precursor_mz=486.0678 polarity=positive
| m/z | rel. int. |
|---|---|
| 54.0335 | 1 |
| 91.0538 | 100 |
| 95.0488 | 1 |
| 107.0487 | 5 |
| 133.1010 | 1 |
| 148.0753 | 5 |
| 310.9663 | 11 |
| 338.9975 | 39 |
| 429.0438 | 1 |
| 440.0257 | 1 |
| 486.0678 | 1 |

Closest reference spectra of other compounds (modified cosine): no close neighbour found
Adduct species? [M+H]+
Formula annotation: C22H20BrN3O5
Ion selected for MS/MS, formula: C22H21BrN3O5+
Motif-indicating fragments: 91.0538 = benzyl/tropylium
Compound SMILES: CCOC(=O)c1nn(-c2cccc(Br)c2)c(=O)cc1OCC(=O)NCc1ccccc1
Which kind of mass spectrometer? Orbitrap ID-X
Energy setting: NCE 30%
